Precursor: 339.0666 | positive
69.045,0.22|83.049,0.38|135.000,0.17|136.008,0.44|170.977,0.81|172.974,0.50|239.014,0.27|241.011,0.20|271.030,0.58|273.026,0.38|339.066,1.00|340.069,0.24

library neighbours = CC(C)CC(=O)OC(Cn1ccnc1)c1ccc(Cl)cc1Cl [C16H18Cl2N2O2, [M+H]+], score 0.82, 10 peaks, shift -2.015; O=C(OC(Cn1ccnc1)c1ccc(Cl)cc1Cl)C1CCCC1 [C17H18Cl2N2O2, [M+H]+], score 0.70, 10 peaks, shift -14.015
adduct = [M+H]+
neutral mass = 338.0589
formula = C16H16Cl2N2O2
fragments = 271.030 C13H13Cl2O2+; 170.977 C8H5Cl2+; 136.008 C8H5Cl+
smiles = C=CCCC(=O)OC(Cn1ccnc1)c1ccc(Cl)cc1Cl
instrument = Bruker timsTOF Pro 2
collision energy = 20/40/60 eV combined
ccs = 178.1
